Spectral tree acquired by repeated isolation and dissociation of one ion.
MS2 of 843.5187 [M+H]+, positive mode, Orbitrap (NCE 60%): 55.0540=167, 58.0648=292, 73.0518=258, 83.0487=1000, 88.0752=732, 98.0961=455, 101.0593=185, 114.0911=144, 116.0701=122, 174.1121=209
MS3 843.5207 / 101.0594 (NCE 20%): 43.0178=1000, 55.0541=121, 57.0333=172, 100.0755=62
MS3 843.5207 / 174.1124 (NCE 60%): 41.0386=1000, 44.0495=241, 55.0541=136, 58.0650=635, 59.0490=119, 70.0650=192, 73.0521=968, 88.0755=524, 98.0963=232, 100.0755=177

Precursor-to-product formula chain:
C43H75N2O14+, minus C38H66N2O12 gives C5H9O2+
C43H75N2O14+, minus C35H59NO11 gives C8H16NO3+
Q: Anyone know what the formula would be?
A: C43H74N2O14
Q: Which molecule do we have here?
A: Spiramycin
Q: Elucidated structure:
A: C1CC(OC2C=CC=CCC(C)OC(=O)CC(O)C(OC)C(OC3OC(C)C(OC4CC(C)(O)C(O)C(C)O4)C(N(C)C)C3O)C(CC=O)CC2C)OC(C)C1N(C)C
Q: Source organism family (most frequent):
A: Streptomycetaceae
